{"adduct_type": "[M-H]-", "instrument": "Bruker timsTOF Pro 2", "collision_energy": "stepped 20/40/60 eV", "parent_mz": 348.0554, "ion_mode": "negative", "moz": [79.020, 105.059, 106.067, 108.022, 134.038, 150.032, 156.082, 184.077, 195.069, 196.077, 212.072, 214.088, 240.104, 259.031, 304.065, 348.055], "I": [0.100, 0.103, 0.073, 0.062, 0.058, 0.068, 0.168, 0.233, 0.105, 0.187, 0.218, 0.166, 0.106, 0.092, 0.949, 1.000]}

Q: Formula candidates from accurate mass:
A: C16H15NO6S (+1.9 ppm), C15H5F2N9 (-2.6 ppm), C17H11ClF3N3 (+9.5 ppm); 104 CHNOPSFCl formulas within 10 ppm
Q: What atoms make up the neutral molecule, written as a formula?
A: C16H15NO6S
Q: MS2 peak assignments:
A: 304.065 C15H14NO4S-, 108.022 C6H4O2-, 106.067 C7H8N-, 105.059 C7H7N-, 79.020 C5H3O-
Q: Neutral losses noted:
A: CO2 (carbon dioxide) to 304.065
Q: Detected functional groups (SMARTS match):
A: carboxylic acid; aniline nitrogen; sulfonamide; benzene ring
Q: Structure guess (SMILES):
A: c1(C)cccc(NS(=O)(=O)c2cccc3c2OCCO3)c1C(=O)O
